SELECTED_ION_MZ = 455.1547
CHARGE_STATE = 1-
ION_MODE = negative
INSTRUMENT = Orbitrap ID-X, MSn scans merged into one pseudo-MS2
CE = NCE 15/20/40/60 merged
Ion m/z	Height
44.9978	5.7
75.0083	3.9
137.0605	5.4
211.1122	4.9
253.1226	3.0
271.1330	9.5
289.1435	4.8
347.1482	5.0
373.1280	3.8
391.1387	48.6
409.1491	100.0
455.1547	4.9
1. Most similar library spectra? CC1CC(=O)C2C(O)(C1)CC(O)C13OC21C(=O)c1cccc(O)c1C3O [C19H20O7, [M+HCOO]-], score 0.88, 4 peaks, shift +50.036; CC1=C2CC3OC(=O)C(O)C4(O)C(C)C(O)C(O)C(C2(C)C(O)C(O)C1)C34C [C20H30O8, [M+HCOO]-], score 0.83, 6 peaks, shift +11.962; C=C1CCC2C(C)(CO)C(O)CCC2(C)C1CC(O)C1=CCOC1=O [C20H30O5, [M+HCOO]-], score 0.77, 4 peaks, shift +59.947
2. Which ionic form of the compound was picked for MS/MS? [M+HCOO]-
3. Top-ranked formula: C20H26O9
4. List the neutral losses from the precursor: CH2O2 (formic acid from the adduct) to 409.1491
5. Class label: Lipids and lipid-like molecules > Prenol lipids > Terpene lactones
6. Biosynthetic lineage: Terpenoids; Triterpenoids
7. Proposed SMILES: CC1=CC(=O)C(O)C2(C)C1CC1OC(=O)C(O)C3(O)C4(C)OCC13C2C(O)C4O
8. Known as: Bruceine D
9. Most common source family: Simaroubaceae
